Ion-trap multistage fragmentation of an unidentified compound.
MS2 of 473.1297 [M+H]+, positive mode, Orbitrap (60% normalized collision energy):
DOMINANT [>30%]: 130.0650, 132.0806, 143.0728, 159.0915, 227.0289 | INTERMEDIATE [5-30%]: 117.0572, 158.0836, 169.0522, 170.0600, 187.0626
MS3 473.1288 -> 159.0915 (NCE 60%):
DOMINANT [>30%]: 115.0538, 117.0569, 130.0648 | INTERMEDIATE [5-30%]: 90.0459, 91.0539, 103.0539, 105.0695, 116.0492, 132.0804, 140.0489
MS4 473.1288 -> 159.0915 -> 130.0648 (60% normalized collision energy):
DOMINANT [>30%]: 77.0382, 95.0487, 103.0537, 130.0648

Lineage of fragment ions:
C22H19F6N2O3+ -(C12H8F6O3)-> C10H11N2+ -(CH3N)-> C9H8N+
formula: C22H18F6N2O3
class: Carboxylic acids and derivatives / Amino acids, peptides, and analogues
smiles: CC(=O)NC(Cc1c[nH]c2ccccc12)C(=O)OCc1cc(C(F)(F)F)cc(C(F)(F)F)c1
